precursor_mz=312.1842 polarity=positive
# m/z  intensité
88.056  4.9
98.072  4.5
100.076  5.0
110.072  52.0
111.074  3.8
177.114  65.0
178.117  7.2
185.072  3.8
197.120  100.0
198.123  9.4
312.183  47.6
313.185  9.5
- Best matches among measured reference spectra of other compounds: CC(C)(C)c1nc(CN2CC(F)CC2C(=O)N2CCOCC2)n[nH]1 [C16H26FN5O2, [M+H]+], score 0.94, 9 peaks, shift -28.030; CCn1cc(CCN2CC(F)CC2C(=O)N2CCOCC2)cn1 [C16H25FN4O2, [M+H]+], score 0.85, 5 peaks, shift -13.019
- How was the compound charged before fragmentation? [M+H]+
- What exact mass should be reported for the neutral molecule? 311.1758
- Possible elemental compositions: C13H29NO5S (+0.9 ppm), C14H22FN5O2 (+3.8 ppm), C9H20F3N9 (-7.9 ppm), C9H25N7O3S (+9.5 ppm); 21 CHNOPSFCl formulas within 10 ppm
- Which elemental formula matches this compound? C14H22FN5O2
- Calc. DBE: 6
- Propose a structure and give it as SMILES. CCc1nc(CN2CC(F)CC2C(=O)N2CCOCC2)n[nH]1
- Instrument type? Bruker timsTOF Pro 2
- Energy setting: stepped 20/40/60 eV
- CCS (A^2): 171.3
